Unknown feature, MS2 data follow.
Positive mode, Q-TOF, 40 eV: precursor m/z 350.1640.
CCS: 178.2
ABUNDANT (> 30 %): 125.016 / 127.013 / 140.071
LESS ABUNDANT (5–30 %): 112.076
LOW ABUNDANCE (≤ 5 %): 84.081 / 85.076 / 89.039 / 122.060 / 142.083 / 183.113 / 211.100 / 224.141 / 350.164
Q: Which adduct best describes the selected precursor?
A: [M+H]+
Q: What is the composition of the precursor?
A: C18H25ClN3O2+
Q: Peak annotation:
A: 140.071 C7H10NO2+, 125.016 C7H6Cl+, 112.076 C6H10NO+
Q: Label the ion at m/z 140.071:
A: C7H10NO2+
Q: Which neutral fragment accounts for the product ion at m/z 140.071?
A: C11H15ClN2
Q: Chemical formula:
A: C18H24ClN3O2
Q: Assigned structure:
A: CN1CCC(C(=O)N2CCN(Cc3ccc(Cl)cc3)CC2)CC1=O
